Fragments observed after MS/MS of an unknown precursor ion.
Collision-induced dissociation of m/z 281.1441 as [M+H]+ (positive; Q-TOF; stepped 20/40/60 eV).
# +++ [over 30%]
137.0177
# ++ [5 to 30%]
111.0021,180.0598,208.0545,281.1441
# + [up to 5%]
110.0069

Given [M+H]+, one obtains M = 281.1441 - 1.0073 = 280.1368 Da.
Formula: C13H20N4OS, +3.7 ppm, RDBE 6 (one of 20 candidates at 10 ppm).
Fragment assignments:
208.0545 C9H10N3OS+, loss of C4H11N
180.0598 C8H10N3S+, loss of C5H11NO
137.0177 C6H5N2S+, loss of C7H16N2O
Bond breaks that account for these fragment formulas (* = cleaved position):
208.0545 *C(=O)CN(C)Cc1cn2ccsc2n1
180.0598 *CN(C)Cc1cn2ccsc2n1
137.0177 *Cc1cn2ccsc2n1
Verdict: CN(CC(=O)NC(C)(C)C)Cc1cn2ccsc2n1 (formula C13H20N4OS).
